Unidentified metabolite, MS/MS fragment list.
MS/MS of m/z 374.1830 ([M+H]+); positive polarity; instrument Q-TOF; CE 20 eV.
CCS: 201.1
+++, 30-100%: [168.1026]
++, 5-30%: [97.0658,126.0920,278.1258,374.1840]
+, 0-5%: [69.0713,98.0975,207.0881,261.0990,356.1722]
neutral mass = 373.1750
precursor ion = C18H24N5O4+
formula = C18H23N5O4
rdbe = 10
groups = amide; pyridine; pyrimidine
smiles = Cn1c(=O)c2cc(NC(=O)CCNC(=O)C3CCCC3)cnc2n(C)c1=O
